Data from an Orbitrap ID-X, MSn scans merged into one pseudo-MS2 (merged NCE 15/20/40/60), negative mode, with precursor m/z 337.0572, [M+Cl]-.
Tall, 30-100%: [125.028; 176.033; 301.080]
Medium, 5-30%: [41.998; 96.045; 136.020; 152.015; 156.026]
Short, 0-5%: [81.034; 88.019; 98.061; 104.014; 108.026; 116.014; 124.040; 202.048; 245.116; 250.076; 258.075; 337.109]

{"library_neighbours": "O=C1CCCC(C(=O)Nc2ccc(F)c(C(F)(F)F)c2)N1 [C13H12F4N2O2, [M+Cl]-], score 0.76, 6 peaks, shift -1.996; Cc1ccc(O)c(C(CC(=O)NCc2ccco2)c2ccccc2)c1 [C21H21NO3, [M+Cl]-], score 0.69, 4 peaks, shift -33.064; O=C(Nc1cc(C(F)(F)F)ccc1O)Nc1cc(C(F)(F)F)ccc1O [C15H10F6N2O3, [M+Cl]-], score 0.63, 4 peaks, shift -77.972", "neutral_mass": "302.0878", "formula": "C13H13F3N2O3", "fragments": "301.080 C13H12F3N2O3-; 176.033 C7H5F3NO-; 152.015 C7H3FNO2-", "diagnostic_ions": "41.998 = cyanate", "smiles": "C1CC(=O)NC(C(=O)Nc2ccc(OC(F)F)c(F)c2)C1"}
